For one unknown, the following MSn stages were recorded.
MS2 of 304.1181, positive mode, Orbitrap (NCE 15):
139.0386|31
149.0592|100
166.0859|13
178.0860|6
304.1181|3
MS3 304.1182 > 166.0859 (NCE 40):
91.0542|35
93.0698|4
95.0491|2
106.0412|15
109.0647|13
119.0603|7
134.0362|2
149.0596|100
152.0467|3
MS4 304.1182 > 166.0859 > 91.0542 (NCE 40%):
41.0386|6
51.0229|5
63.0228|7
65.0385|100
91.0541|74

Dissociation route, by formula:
C16H18NO5+ -(C7H6O3)-> C9H12NO2+ -(C2H5NO2)-> C7H7+
Q: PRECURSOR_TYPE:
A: [M+H]+
Q: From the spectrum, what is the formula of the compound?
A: C16H17NO5
Q: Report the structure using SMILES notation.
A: Cc1oc(CNC(=O)c2cc(C)ccc2OC)cc1C(=O)O
